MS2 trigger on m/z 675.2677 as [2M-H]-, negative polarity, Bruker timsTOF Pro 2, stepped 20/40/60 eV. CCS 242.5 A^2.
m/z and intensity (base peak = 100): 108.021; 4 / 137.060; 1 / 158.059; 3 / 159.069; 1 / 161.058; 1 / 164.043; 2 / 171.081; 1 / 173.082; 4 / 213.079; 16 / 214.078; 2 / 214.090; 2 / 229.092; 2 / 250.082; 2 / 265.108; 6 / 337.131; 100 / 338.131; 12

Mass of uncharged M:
338.1379
Formula:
C18H18N4O3
Q: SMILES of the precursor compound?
COc1ccc(OC(C)C(=O)Nc2cccc(-c3nnc[nH]3)c2)cc1
Identity:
2-(4-methoxyphenoxy)-N-[3-(4H-1,2,4-triazol-3-yl)phenyl]propanamide
